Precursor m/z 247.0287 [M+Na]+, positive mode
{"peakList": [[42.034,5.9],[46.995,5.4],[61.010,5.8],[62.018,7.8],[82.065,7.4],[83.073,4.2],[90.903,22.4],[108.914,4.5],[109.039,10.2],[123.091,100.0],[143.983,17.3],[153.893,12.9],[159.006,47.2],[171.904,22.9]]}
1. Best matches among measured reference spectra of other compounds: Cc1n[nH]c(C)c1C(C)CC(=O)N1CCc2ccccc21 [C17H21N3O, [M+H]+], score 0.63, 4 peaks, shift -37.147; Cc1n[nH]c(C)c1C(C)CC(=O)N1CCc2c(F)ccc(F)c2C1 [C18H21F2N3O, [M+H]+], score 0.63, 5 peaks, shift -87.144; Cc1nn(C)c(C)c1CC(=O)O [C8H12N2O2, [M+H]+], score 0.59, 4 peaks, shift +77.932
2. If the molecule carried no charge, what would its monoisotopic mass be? 224.0397
3. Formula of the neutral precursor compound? C10H6F2N2O2
4. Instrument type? Orbitrap ID-X
5. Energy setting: 60% (normalized)
